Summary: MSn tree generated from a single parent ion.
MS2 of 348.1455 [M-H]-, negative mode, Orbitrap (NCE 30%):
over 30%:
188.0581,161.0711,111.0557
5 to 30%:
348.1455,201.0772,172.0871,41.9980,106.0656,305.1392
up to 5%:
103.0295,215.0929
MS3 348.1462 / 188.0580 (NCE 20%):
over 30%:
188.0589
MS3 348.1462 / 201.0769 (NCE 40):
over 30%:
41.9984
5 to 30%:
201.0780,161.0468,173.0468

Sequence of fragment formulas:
C19H18N5O2-, minus C11H12O gives C8H6N5O-
C19H18N5O2-, minus C9H9NO gives C10H9N4O-
Formula: C19H19N5O2
Smiles: n1(CC(=O)Nc2ccccc2C)nc(-c2cccnc2)n(C2CC2)c1=O
